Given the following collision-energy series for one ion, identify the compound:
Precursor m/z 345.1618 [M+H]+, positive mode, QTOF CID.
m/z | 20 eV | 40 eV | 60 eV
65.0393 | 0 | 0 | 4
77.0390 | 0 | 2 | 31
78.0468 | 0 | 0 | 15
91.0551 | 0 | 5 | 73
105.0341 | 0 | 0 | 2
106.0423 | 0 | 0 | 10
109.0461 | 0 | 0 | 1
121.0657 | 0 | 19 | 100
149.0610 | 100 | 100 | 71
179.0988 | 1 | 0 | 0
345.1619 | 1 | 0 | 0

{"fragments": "78.0468 C6H6+, 77.0390 C6H5+", "formula": "C19H21FN2O3", "smiles": "COc1ccc(C(=O)NCCNC(=O)Cc2ccc(F)cc2)c(C)c1", "name": "2-(4-fluorophenyl)-N-{2-[(4-methoxy-2-methylphenyl)formamido]ethyl}acetamide"}
